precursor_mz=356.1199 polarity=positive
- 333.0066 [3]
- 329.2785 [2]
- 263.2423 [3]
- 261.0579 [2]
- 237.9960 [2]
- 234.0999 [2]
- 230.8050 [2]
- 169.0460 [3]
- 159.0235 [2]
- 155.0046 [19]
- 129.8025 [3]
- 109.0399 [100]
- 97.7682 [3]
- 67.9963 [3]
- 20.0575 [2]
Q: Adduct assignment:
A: [M+Na]+
Q: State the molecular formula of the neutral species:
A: C14H18F3N3O3
Q: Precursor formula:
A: C14H18F3N3NaO3+
Q: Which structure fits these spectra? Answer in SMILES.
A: Cc1c(C(=O)N2CCC(C(=O)O)(C(F)(F)F)C2)cnn1C(C)C
Q: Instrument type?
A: Bruker timsTOF Pro 2
Q: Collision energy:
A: 60 eV
Q: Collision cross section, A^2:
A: 184.0
